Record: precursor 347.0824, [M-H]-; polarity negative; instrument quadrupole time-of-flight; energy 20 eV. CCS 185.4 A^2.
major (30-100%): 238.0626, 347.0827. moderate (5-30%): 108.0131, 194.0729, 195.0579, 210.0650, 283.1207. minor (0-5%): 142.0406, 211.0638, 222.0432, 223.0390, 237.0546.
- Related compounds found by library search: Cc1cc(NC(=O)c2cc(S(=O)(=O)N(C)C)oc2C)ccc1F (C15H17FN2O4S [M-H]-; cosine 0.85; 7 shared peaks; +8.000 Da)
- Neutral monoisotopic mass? 348.0892
- Which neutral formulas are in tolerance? C15H16N4O4S (+1.3 ppm), C18H12F4N2O (+3.2 ppm), C17H23Cl2FS (+4.4 ppm), C11H9F5N8 (+7.6 ppm); 108 CHNOPSFCl formulas within 10 ppm
- Formula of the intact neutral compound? C15H16N4O4S
- Compound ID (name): 5-(dimethylsulfamoyl)-N-(2H-indazol-6-yl)-2-methylfuran-3-carboxamide
- In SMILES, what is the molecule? Cc1oc(S(=O)(=O)N(C)C)cc1C(=O)Nc1ccc2c[nH]nc2c1
